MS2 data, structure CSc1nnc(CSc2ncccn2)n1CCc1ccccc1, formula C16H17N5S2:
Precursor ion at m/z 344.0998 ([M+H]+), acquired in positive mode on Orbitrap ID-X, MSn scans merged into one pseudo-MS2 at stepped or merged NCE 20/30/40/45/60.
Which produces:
HIGH: 77.038 [C6H5+]	105.070 [C8H9+]	232.090 [C12H14N3S+]	344.099 [C16H18N5S2+] | MID: 51.023	74.006	79.054 [C6H7+]	95.049	103.054 [C8H7+]	117.070	128.028 [C4H6N3S+]	169.063 [C10H7N3+]	216.059 [C11H10N3S+]	217.067 [C11H11N3S+] | LOW: 55.029	91.054 [C7H7+]	115.054	116.049	146.060
